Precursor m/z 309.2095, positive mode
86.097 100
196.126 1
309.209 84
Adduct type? [M+H]+
Formula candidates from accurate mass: C16H25FN4O (+3.2 ppm), C17H34Cl2 (-5.0 ppm), C19H24N4 (+6.9 ppm), C13H29FN4OS (-7.7 ppm); 15 CHNOPSFCl formulas within 10 ppm
Predicted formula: C16H25FN4O
Molecule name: 2-(diethylamino)-1-{4-[(3-fluoropyridin-4-yl)methyl]piperazin-1-yl}ethan-1-one
Putative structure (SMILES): CCN(CC)CC(=O)N1CCN(Cc2ccncc2F)CC1
Which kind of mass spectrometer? Bruker timsTOF Pro 2
Energy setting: stepped 20/40/60 eV
Collision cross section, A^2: 180.2
